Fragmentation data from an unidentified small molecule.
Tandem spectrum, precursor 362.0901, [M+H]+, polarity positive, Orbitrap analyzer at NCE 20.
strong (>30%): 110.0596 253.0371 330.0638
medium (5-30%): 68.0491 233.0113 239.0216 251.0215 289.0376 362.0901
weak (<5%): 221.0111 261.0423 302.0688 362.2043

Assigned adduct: [M+H]+. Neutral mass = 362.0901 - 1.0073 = 361.0828 Da.
Mass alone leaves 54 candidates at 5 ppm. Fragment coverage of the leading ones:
C16H16N3O5P +0.2 ppm, 100%
C17H16ClN3O4 -0.3 ppm, 100%
C14H19NO8S -0.9 ppm, 100%
C15H12FN5O5 +1.6 ppm, 100%
C11H17F2NO10 +2.1 ppm, 100%
Tied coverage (C17H16ClN3O4 / C16H16N3O5P). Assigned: C17H16ClN3O4 | -0.3 ppm | RDBE 11
Which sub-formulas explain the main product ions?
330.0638 C16H13ClN3O3+, loss of methanol (CH4O)
302.0688 C15H13ClN3O2+, loss of C2H4O2
253.0371 C11H10ClN2O3+, loss of C6H7NO
251.0215 C11H8ClN2O3+, loss of C6H9NO
239.0216 C10H8ClN2O3+, loss of C7H9NO
233.0113 C11H6ClN2O2+, loss of C6H11NO2
221.0111 C10H6ClN2O2+, loss of C7H11NO2
110.0596 C6H8NO+, loss of C11H9ClN2O3
68.0491 C4H6N+, loss of C13H11ClN2O4
Fragment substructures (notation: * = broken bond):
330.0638 *C(=O)c1c(NCc2c(C)noc2C)c2cccc(Cl)c2[nH]c1=O
302.0688 *c1c(NCc2c(C)noc2C)c2cccc(Cl)c2[nH]c1=O
253.0371 *Nc1c(C(=O)OC)c(=O)[nH]c2c(Cl)cccc12
251.0215 *Nc1c(C(=O)OC)c(=O)[nH]c2c(Cl)cccc12
Taken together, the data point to COC(=O)c1c(NCc2c(C)noc2C)c2cccc(Cl)c2[nH]c1=O (C17H16ClN3O4).
